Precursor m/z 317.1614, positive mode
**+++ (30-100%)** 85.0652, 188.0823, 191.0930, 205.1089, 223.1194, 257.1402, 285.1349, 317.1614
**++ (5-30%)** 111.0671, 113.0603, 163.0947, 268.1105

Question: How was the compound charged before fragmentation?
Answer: [M+H]+
Question: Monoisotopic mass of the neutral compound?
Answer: 316.1535
Question: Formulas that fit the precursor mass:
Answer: C16H20N4O3 (+1.8 ppm), C11H21ClN8O (+4.6 ppm), C11H26F2N4S2 (-8.1 ppm), C13H24N4O3S (-8.8 ppm); 36 CHNOPSFCl formulas within 10 ppm
Question: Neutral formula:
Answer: C16H20N4O3
Question: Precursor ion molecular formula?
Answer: C16H21N4O3+
Question: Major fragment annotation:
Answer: 285.1349 C15H17N4O2+; 268.1105 C15H14N3O2+; 257.1402 C14H17N4O+; 223.1194 C10H15N4O2+; 205.1089 C10H13N4O+; 191.0930 C9H11N4O+; 188.0823 C10H10N3O+; 85.0652 C5H9O+
Question: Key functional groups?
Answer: amide; methoxy; benzene ring
Question: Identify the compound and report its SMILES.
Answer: COC1(C(=O)NCc2nc(COc3ccccc3)n[nH]2)CCC1
Question: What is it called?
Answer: 1-methoxy-N-{[3-(phenoxymethyl)-1H-1,2,4-triazol-5-yl]methyl}cyclobutane-1-carboxamide
Question: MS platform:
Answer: Bruker timsTOF Pro 2
Question: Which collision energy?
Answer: 20 eV
Question: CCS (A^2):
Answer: 181.6
